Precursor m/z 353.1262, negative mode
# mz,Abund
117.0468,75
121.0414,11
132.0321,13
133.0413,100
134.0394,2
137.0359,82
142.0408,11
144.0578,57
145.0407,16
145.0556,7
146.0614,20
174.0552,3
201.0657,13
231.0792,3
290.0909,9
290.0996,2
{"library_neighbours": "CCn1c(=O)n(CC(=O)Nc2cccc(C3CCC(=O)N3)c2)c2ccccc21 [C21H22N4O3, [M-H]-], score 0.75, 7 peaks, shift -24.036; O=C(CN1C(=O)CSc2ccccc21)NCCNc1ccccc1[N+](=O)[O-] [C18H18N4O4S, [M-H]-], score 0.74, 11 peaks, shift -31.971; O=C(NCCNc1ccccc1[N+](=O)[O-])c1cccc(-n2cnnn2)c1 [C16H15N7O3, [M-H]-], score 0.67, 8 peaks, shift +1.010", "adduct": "[M-H]-", "formula": "C18H18N4O4", "fragments": "146.0614 C9H8NO-, 145.0556 C9H7NO-, 145.0407 C8H5N2O-, 144.0578 C8H6N3-, 137.0359 C6H5N2O2-, 133.0413 C7H5N2O-, 121.0414 C6H5N2O-, 117.0468 C7H5N2-", "rdbe": "12", "smiles": "O=C1CCc2cc(C(=O)NCCNc3ccccc3[N+](=O)[O-])ccc2N1", "instrument": "Bruker timsTOF Pro 2", "collision_energy": "40 eV", "ccs": "188.9"}
